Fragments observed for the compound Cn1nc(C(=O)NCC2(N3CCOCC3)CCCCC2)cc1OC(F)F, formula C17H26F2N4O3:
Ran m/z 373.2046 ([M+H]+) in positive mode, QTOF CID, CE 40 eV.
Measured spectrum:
192.059	15	C6H8F2N3O2+
175.032	100	C6H5F2N2O2+
125.035	3
95.086	11	C7H11+
88.076	8	C4H10NO+
